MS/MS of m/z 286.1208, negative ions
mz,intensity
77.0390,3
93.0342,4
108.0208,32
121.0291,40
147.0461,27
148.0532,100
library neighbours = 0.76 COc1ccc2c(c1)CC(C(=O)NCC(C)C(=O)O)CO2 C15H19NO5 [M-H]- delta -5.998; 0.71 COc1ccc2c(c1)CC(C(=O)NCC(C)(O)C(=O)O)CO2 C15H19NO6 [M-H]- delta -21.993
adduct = [M-H]-
formula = C15H17N3O3
precursor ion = C15H16N3O3-
fragments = 147.0461 C9H7O2-; 121.0291 C7H5O2-; 108.0208 C4H2N3O-; 93.0342 C6H5O-; 77.0390 C6H5-
smiles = C=CCc1ccc(OCC(=O)Nc2cc[nH]n2)c(OC)c1
instrument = Bruker timsTOF Pro 2
collision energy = 60 eV
ccs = 172.0
